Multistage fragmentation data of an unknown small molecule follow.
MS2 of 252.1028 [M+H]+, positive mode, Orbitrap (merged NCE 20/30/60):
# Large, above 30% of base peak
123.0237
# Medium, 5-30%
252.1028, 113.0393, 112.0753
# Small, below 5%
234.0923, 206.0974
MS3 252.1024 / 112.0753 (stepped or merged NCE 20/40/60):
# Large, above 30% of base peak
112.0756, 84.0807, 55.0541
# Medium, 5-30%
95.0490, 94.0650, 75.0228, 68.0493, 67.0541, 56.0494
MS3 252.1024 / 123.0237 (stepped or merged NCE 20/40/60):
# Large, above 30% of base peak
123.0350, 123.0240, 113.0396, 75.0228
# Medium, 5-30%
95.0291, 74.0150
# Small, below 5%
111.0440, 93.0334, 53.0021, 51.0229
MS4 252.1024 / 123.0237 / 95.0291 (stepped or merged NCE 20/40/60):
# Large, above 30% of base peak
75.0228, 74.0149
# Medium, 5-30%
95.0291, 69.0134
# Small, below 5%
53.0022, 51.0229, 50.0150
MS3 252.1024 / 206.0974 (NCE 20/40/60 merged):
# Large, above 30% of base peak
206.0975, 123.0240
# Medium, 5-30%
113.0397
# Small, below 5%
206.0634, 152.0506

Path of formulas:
C13H15FNO3+, minus C7H5FO2 gives C6H10NO+
C13H15FNO3+, minus C6H11NO2 gives C7H4FO+, minus CO gives C6H4F+
C13H15FNO3+, minus CH2O2 gives C12H13FNO+
Provide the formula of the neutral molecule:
C13H14FNO3
Predicted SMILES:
O=C(O)C1CCN(C(=O)c2ccc(F)cc2)CC1
